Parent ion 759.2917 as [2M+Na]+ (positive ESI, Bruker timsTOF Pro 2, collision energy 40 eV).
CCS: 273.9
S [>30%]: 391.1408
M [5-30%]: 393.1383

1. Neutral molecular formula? C18H25ClN2O4
2. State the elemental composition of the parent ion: C36H50Cl2N4NaO8+
